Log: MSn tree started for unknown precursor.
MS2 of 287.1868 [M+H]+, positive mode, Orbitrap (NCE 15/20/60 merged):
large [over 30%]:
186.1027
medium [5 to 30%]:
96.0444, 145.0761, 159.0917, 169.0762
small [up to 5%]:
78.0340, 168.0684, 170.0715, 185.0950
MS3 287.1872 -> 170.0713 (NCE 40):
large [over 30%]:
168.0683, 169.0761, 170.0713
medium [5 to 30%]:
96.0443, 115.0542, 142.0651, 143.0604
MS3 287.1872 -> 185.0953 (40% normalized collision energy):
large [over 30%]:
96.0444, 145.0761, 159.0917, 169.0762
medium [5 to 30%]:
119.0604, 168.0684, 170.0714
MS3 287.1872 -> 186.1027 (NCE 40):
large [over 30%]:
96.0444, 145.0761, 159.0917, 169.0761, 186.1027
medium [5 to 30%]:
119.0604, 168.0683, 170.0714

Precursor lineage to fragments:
C16H23N4O+ -(C6H15NO)-> C10H8N3+
C16H23N4O+ -(C5H11NO)-> C11H12N3+
Q: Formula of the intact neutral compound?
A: C16H22N4O
Q: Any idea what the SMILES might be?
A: Cc1nn(-c2ccccn2)c(C)c1CNCC1CCCO1
